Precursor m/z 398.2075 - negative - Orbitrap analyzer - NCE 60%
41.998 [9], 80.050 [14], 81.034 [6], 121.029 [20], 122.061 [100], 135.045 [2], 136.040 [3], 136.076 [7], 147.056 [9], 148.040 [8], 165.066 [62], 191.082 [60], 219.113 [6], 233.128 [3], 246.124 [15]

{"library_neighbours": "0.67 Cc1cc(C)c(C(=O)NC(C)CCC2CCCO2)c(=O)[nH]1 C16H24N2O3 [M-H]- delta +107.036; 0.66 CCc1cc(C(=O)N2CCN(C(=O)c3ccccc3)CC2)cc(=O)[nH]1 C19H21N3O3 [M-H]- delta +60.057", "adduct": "[M-H]-", "neutral_mass": "399.2158", "candidate_formulas": "C20H31F2N3OS (-2.0 ppm), C22H29N3O4 (-2.6 ppm), C16H34ClN3O6 (+2.9 ppm); 31 CHNOPSFCl formulas within 5 ppm", "formula": "C22H29N3O4", "precursor_ion": "C22H28N3O4-", "fragments": "246.124 C13H16N3O2-, 191.082 C10H11N2O2-, 165.066 C8H9N2O2-, 122.061 C7H8NO-, 121.029 C7H5O2-", "smiles": "COc1ccc(CN2CCC(NC(=O)c3c(C)cc(C)[nH]c3=O)CC2)cc1OC", "name": "EiM08-38956"}
